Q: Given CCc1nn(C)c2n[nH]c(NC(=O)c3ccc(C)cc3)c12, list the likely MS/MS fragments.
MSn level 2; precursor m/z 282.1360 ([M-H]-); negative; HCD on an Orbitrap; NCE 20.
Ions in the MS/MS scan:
# m/z, I [%]
149.083, 43
160.018, 5
190.073, 3
282.136, 100
